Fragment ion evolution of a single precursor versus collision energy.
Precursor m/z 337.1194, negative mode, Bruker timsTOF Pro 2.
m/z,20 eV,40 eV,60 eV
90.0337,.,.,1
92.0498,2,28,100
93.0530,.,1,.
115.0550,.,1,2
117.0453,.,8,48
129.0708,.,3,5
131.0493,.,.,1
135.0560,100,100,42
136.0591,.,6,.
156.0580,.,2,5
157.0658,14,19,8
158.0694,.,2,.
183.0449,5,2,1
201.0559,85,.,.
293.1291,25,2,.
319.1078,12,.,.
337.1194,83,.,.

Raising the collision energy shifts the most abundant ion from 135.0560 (C7H7N2O-) to 92.0498 (C6H6N-).
Question: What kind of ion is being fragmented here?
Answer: [M-H]-
Question: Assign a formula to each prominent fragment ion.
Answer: 319.1078 C19H15N2O3-, 293.1291 C18H17N2O2-, 201.0559 C12H9O3-, 157.0658 C11H9O-, 135.0560 C7H7N2O-, 117.0453 C7H5N2-, 92.0498 C6H6N-
Question: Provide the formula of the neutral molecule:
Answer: C19H18N2O4
Question: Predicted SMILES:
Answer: NC(=O)c1ccc(NC(=O)CC2(C(=O)O)Cc3ccccc3C2)cc1
